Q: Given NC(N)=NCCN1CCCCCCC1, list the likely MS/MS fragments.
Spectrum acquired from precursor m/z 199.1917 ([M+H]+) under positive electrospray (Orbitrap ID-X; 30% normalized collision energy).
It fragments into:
(199.192,6)[C10H23N4+] (140.143,100)[C9H18N+] (86.071,53)[C3H8N3+] (72.080,4)[C4H10N+] (44.049,3)[C2H6N+]
